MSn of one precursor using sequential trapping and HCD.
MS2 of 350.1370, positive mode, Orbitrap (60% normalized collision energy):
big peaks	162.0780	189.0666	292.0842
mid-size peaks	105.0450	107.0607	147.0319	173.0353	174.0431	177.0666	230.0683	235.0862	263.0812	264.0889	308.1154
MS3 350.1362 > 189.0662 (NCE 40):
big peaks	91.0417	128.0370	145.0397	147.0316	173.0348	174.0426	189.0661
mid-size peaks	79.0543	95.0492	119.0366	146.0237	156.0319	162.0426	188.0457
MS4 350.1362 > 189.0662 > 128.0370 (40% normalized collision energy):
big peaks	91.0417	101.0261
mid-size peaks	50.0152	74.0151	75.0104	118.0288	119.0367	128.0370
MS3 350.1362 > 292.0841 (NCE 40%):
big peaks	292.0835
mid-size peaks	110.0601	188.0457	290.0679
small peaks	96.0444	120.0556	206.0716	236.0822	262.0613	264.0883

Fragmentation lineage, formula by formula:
C17H16N7O2+ -(C7H7N5)-> C10H9N2O2+ -(C2H5O2)-> C8H4N2+
C17H16N7O2+ -(C2H6N2)-> C15H10N5O2+
{"adduct": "[M+H]+", "formula": "C17H15N7O2", "smiles": "COc1cc2ncnc(-n3nc(-c4ccccn4)nc3N)c2cc1OC"}
